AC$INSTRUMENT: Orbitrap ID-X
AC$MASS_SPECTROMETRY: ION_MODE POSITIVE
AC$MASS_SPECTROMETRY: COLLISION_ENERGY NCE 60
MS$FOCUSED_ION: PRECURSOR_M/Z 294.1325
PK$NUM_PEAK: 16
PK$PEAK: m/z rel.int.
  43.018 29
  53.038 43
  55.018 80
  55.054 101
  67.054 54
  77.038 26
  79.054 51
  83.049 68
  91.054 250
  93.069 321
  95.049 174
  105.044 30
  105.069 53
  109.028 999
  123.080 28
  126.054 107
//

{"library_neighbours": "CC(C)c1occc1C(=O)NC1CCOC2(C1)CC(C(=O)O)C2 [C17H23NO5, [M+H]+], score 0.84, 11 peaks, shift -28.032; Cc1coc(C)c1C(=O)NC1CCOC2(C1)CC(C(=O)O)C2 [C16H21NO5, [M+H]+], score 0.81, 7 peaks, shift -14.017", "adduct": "[M+H]+", "candidate_formulas": "C10H20ClN5O3 (-0.8 ppm), C8H16FN7O4 (+1.5 ppm), C13H21F2NO2S (-3.0 ppm), C15H19NO5 (-3.7 ppm), C11H15F4N5 (-3.9 ppm); 11 CHNOPSFCl formulas within 5 ppm", "formula": "C15H19NO5", "fragments": "126.054 C6H8NO2+; 109.028 C6H5O2+; 95.049 C6H7O+; 93.069 C7H9+; 91.054 C7H7+", "smiles": "Cc1coc(C(=O)NC2CCOC3(C2)CC(C(=O)O)C3)c1"}
